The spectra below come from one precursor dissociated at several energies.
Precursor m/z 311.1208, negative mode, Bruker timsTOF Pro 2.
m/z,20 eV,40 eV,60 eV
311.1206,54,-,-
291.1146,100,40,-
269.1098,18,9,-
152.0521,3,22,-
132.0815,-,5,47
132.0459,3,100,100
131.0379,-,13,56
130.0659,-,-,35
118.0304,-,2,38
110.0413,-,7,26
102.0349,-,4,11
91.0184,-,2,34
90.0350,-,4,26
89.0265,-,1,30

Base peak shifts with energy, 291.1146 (C18H15N2O2-) first, then 132.0459 (C8H6NO-) at the top of the ramp.
Which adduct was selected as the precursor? [M-H]-
Neutral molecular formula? C18H17FN2O2
Report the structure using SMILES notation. CC(=O)Nc1cc(C(=O)Nc2ccc3c(c2)CCC3)ccc1F
